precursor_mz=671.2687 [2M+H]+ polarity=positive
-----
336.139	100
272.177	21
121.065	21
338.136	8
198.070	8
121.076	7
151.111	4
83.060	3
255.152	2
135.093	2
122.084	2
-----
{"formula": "C16H21N3O3S", "fragments": "198.070 C8H12N3OS+; 121.076 C7H9N2+; 121.065 C8H9O+", "smiles": "COc1cccc(CS(=O)(=O)NCC2CCn3ccnc3C2)c1", "instrument": "Bruker timsTOF Pro 2", "collision_energy": "60 eV", "ccs": "244.6"}
